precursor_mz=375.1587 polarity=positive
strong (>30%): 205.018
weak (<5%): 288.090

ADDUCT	[M+H]+
NEUTRAL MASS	374.1510
CANDIDATE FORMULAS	C19H23ClN4O2 (+1.3 ppm), C25H23FS (+2.6 ppm), C15H18F4N6O (+9.6 ppm); 101 CHNOPSFCl formulas within 10 ppm
FORMULA	C19H23ClN4O2
GROUPS	amide, tertiary amine, benzene ring, piperidine, morpholine, pyrazole, aryl chloride
SMILES	O=C(c1cnn(-c2ccccc2Cl)c1)N1CCC(N2CCOCC2)CC1
INSTRUMENT	Bruker timsTOF Pro 2
COLLISION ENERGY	40 eV
CCS	186.4
